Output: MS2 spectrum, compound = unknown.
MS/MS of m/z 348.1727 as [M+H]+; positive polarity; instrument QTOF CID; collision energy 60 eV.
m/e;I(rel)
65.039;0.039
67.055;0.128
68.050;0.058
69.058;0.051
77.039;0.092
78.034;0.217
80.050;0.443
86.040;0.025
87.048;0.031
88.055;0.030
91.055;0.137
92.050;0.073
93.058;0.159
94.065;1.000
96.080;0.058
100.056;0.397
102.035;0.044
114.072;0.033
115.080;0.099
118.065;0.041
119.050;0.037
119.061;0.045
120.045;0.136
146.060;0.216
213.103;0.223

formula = C18H22FN3O3
smiles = C1(F)CC(C(=O)N2CCOCC2)N(CCOc2ccccc2C#N)C1
